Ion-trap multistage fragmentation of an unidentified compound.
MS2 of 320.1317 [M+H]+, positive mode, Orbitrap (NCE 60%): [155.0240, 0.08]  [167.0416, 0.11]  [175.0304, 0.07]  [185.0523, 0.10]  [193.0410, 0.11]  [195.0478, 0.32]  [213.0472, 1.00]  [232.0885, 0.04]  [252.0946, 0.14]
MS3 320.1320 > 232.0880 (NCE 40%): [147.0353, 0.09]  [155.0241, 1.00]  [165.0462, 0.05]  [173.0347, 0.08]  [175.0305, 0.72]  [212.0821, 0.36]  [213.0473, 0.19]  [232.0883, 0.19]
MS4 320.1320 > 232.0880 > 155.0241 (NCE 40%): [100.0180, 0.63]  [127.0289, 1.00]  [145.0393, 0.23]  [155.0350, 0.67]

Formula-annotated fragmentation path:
C15H16F2N5O+ -(C3H5FN2)-> C12H11FN3O+ -(C3H8FN)-> C9H3N2O+
Question: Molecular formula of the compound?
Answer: C15H15F2N5O
Question: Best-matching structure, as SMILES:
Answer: CN(CCn1cccn1)C(=O)c1cccc2[nH]c(C(F)F)nc12
